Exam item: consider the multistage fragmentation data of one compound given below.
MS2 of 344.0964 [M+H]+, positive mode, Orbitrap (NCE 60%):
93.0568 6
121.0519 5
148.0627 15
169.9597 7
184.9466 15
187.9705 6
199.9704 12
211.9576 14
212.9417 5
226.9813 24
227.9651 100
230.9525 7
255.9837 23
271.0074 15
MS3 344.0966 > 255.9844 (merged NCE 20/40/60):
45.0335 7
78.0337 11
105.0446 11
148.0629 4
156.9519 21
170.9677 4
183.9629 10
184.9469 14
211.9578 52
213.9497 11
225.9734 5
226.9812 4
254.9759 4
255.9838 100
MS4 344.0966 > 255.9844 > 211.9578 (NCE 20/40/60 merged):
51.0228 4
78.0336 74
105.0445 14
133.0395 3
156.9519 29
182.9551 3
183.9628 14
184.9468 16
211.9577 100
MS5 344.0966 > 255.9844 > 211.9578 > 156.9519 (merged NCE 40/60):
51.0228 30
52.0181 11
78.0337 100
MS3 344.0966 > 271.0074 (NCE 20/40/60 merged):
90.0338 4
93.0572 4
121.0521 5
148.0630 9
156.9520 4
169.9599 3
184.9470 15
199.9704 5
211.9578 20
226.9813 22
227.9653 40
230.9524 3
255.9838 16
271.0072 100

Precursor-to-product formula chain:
C14H23BrN3O2+ -(C5H14N)-> C9H9BrN2O2+ -(C2H4O)-> C7H5BrN2O+ -(C2HNO)-> C5H4BrN+
C14H23BrN3O2+ -(C4H11N)-> C10H12BrN2O2+
Q: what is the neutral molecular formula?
C14H22BrN3O2
Exam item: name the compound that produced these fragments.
bromopride
Annotated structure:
CCN(CC)CCNC(=O)c1cc(Br)c(N)cc1OC
